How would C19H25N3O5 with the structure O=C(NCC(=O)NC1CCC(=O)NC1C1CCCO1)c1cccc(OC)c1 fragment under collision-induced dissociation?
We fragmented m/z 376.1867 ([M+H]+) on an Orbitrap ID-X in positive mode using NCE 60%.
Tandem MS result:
mz=71.0488; rel=10.5
mz=77.0383; rel=2.2
mz=79.0539; rel=3.1
mz=84.0440; rel=16.6
mz=85.0644; rel=8.3
mz=92.0253; rel=5.0
mz=95.0488; rel=16.7
mz=98.0597; rel=4.7
mz=105.0444; rel=2.9
mz=107.0488; rel=4.6
mz=123.0800; rel=2.8
mz=125.0593; rel=41.4
mz=135.0437; rel=100.0
mz=137.0394; rel=2.3
